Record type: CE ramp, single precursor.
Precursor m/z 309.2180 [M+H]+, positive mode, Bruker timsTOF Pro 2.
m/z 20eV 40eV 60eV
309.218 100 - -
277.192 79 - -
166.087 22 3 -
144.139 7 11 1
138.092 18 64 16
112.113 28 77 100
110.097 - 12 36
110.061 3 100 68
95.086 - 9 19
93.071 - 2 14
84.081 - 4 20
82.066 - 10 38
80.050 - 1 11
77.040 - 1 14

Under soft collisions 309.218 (C17H29N2O3+) leads; under hard collisions 112.113 (C7H14N+) leads.
{"fragments": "277.192 C16H25N2O2+; 166.087 C9H12NO2+; 144.139 C8H18NO+; 138.092 C8H12NO+; 112.113 C7H14N+; 110.097 C7H12N+; 110.061 C6H8NO+; 95.086 C7H11+", "formula": "C17H28N2O3", "smiles": "CCc1noc(CC)c1CC(=O)N1CCCCC(COC)C1"}
